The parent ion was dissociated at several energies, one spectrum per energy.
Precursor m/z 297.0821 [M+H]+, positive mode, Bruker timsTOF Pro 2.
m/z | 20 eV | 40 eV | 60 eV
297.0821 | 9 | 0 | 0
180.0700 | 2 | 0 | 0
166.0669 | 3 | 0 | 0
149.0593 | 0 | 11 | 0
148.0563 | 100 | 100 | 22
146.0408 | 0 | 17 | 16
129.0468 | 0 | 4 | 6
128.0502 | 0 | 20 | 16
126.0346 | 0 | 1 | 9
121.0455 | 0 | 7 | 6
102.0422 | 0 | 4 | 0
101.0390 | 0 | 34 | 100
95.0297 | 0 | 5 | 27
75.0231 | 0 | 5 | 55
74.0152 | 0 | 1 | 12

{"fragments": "95.0297 C6H4F+; 75.0231 C6H3+", "formula": "C12H13FN4O2S", "smiles": "O=S(=O)(NCc1cn(-c2ccc(F)cc2)nn1)C1CC1"}
